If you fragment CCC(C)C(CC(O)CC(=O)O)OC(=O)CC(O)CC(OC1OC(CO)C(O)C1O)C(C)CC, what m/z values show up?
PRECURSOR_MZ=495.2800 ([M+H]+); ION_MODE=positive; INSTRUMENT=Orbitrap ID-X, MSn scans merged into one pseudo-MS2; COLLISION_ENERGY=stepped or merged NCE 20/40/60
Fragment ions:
41.039 = 9.6 [C3H5+]; 55.054 = 38.7 [C4H7+]; 67.054 = 38.3 [C5H7+]; 69.070 = 17.8 [C5H9+]; 95.085 = 100.0 [C7H11+]; 113.096 = 52.8 [C7H13O+]; 155.107 = 10.3 [C9H15O2+]; 173.118 = 74.0 [C9H17O3+]
